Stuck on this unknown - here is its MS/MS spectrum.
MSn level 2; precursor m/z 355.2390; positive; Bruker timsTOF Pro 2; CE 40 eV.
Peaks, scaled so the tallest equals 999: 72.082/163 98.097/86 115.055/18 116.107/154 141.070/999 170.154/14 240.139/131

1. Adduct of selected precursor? [M+H]+
2. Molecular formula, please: C22H30N2O2
3. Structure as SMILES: CC1CN(C(C)(C)CNC(=O)Cc2cccc3ccccc23)CC(C)O1
